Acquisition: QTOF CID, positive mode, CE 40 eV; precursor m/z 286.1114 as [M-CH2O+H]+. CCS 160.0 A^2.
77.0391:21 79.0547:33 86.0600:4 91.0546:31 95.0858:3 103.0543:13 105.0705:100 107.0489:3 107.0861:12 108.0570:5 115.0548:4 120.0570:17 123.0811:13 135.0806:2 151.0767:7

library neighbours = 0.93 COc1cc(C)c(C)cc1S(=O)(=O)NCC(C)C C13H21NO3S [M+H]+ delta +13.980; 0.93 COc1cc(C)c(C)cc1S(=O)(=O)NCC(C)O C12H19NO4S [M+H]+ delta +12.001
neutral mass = 315.1138
formula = C17H18ClN3O
fragments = 105.0705 C8H9+, 91.0546 C7H7+, 77.0391 C6H5+
diagnostic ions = 91.0546 = benzyl/tropylium; 77.0391 = phenyl
smiles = Cc1cccnc1CNC(=O)N1CCc2c(Cl)cccc2C1
